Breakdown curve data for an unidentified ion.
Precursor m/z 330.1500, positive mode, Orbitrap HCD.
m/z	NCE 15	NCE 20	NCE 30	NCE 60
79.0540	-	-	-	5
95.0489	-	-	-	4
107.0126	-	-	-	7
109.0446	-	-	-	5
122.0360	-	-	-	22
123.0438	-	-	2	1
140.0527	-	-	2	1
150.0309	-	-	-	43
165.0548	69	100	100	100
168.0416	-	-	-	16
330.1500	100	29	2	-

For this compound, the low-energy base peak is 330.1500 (C19H21FNO3+) and the high-energy base peak is 165.0548 (C9H9O3+).
Adduct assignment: [M+H]+. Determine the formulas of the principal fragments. 165.0548 C9H9O3+; 150.0309 C8H6O3+; 122.0360 C7H6O2+. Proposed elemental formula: C19H20FNO3. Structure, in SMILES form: COc1cccc(OC)c1C(=O)N1CCC(c2cccc(F)c2)C1.
